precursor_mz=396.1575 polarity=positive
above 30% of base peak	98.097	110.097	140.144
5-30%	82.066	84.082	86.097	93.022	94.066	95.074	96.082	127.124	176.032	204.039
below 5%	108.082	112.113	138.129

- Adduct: [M+H]+
- Determine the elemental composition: C16H24F3N3O3S
- State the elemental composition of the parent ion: C16H25F3N3O3S+
- Diagnostic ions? 84.082 = tetrahydropyridinium (piperidine type)
- Structure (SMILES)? CCCN1CCC(CNS(=O)(=O)c2ccc(OCC(F)(F)F)nc2)CC1
- Instrument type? Bruker timsTOF Pro 2
- Energy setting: 60 eV
- Collision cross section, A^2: 190.5
